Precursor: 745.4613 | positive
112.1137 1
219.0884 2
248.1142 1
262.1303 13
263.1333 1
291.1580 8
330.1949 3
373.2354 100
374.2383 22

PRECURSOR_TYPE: [2M+H]+. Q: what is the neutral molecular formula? C19H28N6O2. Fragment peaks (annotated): 373.2354 C19H29N6O2+, 262.1303 C12H16N5O2+. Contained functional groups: amide; lactam; secondary amine; piperazine; pyrimidine. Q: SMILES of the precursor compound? O=C(Nc1cnc(N2CCNCC2)nc1)C1CC(=O)N(C2CCCCC2)C1. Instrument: Bruker timsTOF Pro 2. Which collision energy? stepped 20/40/60 eV. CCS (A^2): 277.9.
